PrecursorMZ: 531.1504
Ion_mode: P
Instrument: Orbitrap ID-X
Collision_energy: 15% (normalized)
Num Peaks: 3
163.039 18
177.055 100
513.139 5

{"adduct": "[M+H]+", "neutral_mass": "530.1424", "formula": "C26H26O12", "diagnostic_ions": "163.039 = caffeoyl acylium", "rdbe": "14", "smiles": "c1(O)cc(C=CC(=O)OC2C(O)CC(O)(C(=O)O)CC2OC(=O)C=Cc2ccc(O)c(O)c2)ccc1OC"}
